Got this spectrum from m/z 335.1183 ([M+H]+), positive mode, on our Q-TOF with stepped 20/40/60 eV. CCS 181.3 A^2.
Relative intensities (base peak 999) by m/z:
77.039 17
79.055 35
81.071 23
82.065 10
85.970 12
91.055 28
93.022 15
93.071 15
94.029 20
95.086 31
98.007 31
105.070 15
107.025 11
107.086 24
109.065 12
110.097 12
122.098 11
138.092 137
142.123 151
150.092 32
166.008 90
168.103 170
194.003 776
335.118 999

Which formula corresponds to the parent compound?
C15H18N4O3S
Structure, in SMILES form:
O=C(Nc1nnc(-c2ccco2)s1)N1CCC2(CCOCC2)C1
